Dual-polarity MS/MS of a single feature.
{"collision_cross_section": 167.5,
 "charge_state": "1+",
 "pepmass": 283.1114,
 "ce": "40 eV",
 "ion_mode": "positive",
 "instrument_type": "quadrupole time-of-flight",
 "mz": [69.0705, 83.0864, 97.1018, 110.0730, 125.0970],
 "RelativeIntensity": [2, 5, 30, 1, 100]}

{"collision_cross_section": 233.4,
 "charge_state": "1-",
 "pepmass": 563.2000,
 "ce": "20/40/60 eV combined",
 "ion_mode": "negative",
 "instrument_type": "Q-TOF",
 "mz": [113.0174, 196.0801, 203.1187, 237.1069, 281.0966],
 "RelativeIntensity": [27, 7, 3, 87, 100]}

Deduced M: 282.1041 from 283.1114 as [M+H]+; 282.1036 from 563.2000 as [2M-H]-.
1. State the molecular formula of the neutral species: C13H18N2O3S
2. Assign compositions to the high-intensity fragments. from the [M+H]+ precursor, 125.0970 C8H13O+; 97.1018 C7H13+; 83.0864 C6H11+
3. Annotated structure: CC1(C)C(C(=O)NCc2nc(C(=O)O)cs2)C1(C)C
4. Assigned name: 2-{[(2,2,3,3-tetramethylcyclopropyl)formamido]methyl}-1,3-thiazole-4-carboxylic acid
